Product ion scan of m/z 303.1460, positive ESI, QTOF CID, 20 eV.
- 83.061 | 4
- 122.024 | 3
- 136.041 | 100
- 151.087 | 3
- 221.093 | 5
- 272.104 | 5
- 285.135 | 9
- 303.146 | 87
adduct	[M+H]+
formula	C15H18N4O3
precursor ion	C15H19N4O3+
fragments	285.135 C15H17N4O2+; 272.104 C14H14N3O3+; 221.093 C11H13N2O3+; 136.041 C7H6NO2+; 83.061 C4H7N2+
neutral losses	H2O (water) to 285.135
rdbe	9
smiles	COc1ncccc1C(=O)NC1CC(O)C1n1cc(C)cn1
name	N-[(1S,2R,3R)-3-hydroxy-2-(4-methyl-1H-pyrazol-1-yl)cyclobutyl]-2-methoxypyridine-3-carboxamide
